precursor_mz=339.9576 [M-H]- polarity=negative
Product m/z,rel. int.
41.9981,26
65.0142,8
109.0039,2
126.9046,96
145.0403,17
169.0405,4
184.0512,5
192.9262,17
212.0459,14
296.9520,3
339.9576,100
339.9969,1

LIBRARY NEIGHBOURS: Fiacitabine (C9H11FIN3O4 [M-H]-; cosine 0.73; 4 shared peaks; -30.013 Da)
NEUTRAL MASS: 340.9661
FORMULA: C11H8IN3O2
PRECURSOR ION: C11H7IN3O2-
FRAGMENTS: 212.0459 C11H6N3O2-, 192.9262 C3H2IN2-, 126.9046 I-, 65.0142 C3HN2-, 41.9981 CNO-
NEUTRAL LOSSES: HI (hydrogen iodide) to 212.0459
SMILES: O=C(Nc1[nH]c(=O)ncc1I)c1ccccc1
INSTRUMENT: Orbitrap ID-X
COLLISION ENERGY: NCE 20/45/60 merged
